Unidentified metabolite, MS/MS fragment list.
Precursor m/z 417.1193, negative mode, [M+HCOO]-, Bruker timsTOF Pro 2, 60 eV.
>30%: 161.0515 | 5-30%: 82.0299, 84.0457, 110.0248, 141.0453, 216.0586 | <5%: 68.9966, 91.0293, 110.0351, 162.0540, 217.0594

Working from [M+HCOO]-: M = 417.1193 - 44.9982 = 372.1211 Da.
Even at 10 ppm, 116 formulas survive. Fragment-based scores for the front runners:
C15H17N8O2P -0.3 ppm, 100%
C16H16F4N4O2 +0.4 ppm, 100%
C16H25ClN4S2 +0.5 ppm, 100%
The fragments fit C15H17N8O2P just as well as C16H16F4N4O2, but the true formula is C16H16F4N4O2 (+0.4 ppm, RDBE 9).
Reading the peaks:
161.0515 C9H6FN2-, loss of C8H11F3N2O4
141.0453 C9H5N2-, loss of C8H12F4N2O4
110.0248 C5H4NO2-, loss of C12H13F4N3O2
84.0457 C4H6NO-, loss of C13H11F4N3O3
82.0299 C4H4NO-, loss of C13H13F4N3O3
Cleaved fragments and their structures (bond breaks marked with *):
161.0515 *c1ccc(-n2ccnc2)c(F)c1
141.0453 *c1ccc(-n2ccnc2)c(*)c1
110.0248 *C(=O)N1CCC(*)(O)C1
84.0457 *N1CCC(*)(O)C1
Which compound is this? N-{[3-fluoro-4-(1H-imidazol-1-yl)phenyl]methyl}-3-hydroxy-3-(trifluoromethyl)pyrrolidine-1-carboxamide, C16H16F4N4O2, SMILES O=C(NCc1ccc(-n2ccnc2)c(F)c1)N1CCC(O)(C(F)(F)F)C1.
